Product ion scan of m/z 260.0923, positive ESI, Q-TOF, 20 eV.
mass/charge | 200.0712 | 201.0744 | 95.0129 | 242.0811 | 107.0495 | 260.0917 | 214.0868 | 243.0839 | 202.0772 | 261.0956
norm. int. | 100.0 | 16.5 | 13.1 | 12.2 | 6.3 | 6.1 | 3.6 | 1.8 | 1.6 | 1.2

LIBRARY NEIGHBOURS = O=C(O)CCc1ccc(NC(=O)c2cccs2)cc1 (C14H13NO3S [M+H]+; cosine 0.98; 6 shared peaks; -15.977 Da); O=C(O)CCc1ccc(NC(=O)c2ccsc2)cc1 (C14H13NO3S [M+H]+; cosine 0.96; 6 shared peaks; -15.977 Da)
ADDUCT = [M+H]+
CANDIDATE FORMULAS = C9H16F3NO2S (-1.4 ppm), C14H13NO4 (+2.2 ppm), C9H19F2NOS2 (-10.0 ppm); 22 CHNOPSFCl formulas within 10 ppm
FORMULA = C14H13NO4
FRAGMENTS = 242.0811 C14H12NO3+, 214.0868 C13H12NO2+, 200.0712 C12H10NO2+, 95.0129 C5H3O2+
SMILES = O=C(O)CCc1ccc(NC(=O)c2ccoc2)cc1
